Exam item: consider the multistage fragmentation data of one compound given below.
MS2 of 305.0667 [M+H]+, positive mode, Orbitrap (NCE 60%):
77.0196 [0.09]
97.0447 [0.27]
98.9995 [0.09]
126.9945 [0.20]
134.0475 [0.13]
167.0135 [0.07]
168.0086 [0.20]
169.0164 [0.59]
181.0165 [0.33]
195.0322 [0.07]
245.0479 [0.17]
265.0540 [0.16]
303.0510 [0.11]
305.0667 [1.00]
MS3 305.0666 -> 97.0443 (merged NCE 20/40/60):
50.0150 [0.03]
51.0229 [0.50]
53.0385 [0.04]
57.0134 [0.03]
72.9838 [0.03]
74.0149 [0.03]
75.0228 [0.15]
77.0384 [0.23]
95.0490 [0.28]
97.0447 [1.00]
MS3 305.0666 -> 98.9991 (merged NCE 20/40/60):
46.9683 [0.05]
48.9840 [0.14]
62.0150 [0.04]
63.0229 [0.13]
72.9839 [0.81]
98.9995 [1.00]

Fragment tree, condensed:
C13H13ClF3N2O+ -(C7H7ClF2N2O)-> C6H6F+
formula	C13H12ClF3N2O
smiles	FC(F)(F)C1CCN(c2nc3ccc(Cl)cc3o2)CC1
